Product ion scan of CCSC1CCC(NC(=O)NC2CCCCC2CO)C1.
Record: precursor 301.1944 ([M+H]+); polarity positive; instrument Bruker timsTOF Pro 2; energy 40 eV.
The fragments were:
intense [over 30%]: 67.054 [C5H7+], 95.086 [C7H11+], 129.073 [C7H13S+]
moderate [5 to 30%]: 84.081 [C5H10N+], 93.070 [C7H9+], 130.123 [C7H16NO+], 146.100 [C7H16NS+]
faint [up to 5%]: 65.039 [C5H5+], 75.027 [C3H7S+]
